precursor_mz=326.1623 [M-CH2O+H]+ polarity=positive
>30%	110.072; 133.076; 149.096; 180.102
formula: C18H21N5O3
smiles: c1ccc(OC)c2[nH]nc(C(=O)NC3CCOC3c3cnn(C)c3C)c12
instrument: Bruker timsTOF Pro 2
collision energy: 40 eV
ccs: 177.8
